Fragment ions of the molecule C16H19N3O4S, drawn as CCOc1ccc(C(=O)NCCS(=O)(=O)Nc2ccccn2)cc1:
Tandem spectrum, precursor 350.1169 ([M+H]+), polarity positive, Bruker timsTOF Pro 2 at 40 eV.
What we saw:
149.058: 1000 = C9H9O2+; 199.057: 63; 251.999: 89
Ion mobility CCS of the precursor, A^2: 260.4
